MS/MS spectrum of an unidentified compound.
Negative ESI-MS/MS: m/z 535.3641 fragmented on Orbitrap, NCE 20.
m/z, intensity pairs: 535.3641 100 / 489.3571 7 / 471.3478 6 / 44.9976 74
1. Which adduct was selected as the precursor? [M+HCOO]-
2. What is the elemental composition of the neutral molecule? C30H50O5
3. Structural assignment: CC(CC(O)C(O)C(C)(C)O)C1=C2CC(O)C3C4(C)CCC(=O)C(C)(C)C4CCC3(C)C2(C)CC1
4. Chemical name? Alisol A
